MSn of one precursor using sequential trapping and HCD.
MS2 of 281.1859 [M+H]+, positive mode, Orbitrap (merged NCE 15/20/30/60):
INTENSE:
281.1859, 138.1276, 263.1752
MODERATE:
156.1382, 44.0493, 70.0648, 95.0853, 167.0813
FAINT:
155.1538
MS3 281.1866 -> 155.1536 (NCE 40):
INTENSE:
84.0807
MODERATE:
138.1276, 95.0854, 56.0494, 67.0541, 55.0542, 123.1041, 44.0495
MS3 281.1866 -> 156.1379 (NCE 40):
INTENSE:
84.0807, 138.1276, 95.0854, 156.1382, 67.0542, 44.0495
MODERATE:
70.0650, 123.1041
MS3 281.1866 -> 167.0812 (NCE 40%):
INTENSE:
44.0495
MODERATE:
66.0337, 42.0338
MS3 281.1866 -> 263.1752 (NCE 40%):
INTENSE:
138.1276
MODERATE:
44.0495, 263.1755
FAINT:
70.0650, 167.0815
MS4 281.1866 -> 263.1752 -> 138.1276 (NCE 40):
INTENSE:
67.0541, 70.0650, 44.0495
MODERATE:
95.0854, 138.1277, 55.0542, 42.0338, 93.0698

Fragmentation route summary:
C15H25N2O3+ -(C6H7NO2)-> C9H18NO+
C15H25N2O3+ -(C7H14O)-> C8H11N2O2+
C15H25N2O3+ -(H2O)-> C15H23N2O2+ -(C6H7NO2)-> C9H16N+
1. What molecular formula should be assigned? C15H24N2O3
2. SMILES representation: CC(C)(O)C1CCN(Cc2noc3c2COCC3)CC1
